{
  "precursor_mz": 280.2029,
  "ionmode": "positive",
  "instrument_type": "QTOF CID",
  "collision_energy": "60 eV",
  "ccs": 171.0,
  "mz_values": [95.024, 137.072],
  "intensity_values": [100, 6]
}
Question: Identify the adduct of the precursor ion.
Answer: [M+H]+
Question: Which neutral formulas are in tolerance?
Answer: C12H26FN3O3 (-0.7 ppm), C13H30NO3P (-2.5 ppm), C15H25N3O2 (+3.4 ppm), C12H29N3O2S (-8.7 ppm); 9 CHNOPSFCl formulas within 10 ppm
Question: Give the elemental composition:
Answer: C15H25N3O2
Question: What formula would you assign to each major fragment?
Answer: 137.072 C7H9N2O+, 95.024 C4H3N2O+
Question: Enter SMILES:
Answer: CCCn1cc(C(=O)NCC2CCOC2C(C)C)cn1
